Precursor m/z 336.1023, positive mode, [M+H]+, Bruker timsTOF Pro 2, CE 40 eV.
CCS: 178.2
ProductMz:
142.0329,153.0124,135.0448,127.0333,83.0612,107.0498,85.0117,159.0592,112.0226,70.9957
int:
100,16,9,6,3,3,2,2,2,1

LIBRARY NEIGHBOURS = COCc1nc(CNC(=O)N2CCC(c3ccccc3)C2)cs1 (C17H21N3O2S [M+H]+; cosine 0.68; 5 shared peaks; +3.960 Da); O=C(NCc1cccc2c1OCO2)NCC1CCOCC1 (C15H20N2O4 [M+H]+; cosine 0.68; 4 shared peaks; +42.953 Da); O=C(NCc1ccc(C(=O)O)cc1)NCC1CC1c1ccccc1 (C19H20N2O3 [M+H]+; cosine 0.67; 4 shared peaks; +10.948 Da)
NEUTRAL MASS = 335.0940
CANDIDATE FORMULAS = C15H17N3O4S (+3.1 ppm), C16H10FN7O (+5.8 ppm), C11H10F5N7 (+9.7 ppm), C9H22ClN3O6S (+9.7 ppm); 79 CHNOPSFCl formulas within 10 ppm
FORMULA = C15H17N3O4S
FRAGMENTS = 153.0124 C6H5N2OS+; 142.0329 C6H8NOS+; 135.0448 C8H7O2+; 127.0333 C5H7N2S+
SMILES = COCc1nc(CNC(=O)NCc2ccc(C(=O)O)cc2)cs1
NAME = 4-{[({[2-(methoxymethyl)-1,3-thiazol-4-yl]methyl}carbamoyl)amino]methyl}benzoic acid
